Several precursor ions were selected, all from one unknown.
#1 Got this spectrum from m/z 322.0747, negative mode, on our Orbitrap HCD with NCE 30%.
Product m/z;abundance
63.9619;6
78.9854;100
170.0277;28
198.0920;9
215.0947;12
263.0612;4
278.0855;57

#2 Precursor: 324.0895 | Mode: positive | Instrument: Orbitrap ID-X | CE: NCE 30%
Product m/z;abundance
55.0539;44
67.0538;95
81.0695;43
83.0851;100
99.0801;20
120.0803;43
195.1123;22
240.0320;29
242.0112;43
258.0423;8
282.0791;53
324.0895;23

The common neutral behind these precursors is 323.0820 from 322.0747 as [M-H]-; 323.0822 from 324.0895 as [M+H]+.
- From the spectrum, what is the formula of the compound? C15H17NO5S
- Product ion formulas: from the [M-H]- precursor, 278.0855 C14H16NO3S-; 215.0947 C13H13NO2-; 198.0920 C13H12NO-; 170.0277 C7H8NO2S-; 78.9854 CH3O2S-
- What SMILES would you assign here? c1(S(C)(=O)=O)cc(NC(=O)CC2C=CCC2)cc(C(=O)O)c1
